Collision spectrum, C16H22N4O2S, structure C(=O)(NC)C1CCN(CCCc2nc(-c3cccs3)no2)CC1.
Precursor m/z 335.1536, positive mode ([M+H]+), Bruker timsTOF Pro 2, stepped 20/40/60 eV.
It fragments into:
[98.060,8] (C5H8NO+) | [112.076,3] (C6H10NO+) | [123.001,24] (C5H3N2S+) | [124.076,3] (C7H10NO+) | [150.997,31] (C6H3N2OS+) | [152.107,14] (C9H14NO+) | [165.048,6] (C8H9N2S+) | [180.102,15] | [193.044,27] (C9H9N2OS+) | [211.145,31] | [304.113,23] (C15H18N3O2S+) | [335.154,100] (C16H23N4O2S+)
CCS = 173.7
